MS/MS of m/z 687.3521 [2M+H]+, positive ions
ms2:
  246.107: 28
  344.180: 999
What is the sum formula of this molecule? C19H25N3OS. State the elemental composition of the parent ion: C38H51N6O2S2+. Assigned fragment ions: 344.180 C19H26N3OS+. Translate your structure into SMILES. CC(C)(C)CC(=O)N1CCC(c2nc(-c3ccncc3)cs2)CC1. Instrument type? Bruker timsTOF Pro 2. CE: 40 eV. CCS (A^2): 275.5.
